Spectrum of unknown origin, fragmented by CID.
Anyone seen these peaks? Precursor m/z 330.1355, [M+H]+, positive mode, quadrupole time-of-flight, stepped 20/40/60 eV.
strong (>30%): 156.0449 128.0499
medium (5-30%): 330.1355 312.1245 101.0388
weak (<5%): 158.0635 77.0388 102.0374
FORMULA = C19H15N5O
SMILES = Cn1cnc(-c2cccc(NC(=O)c3cccc4cccnc34)c2)n1
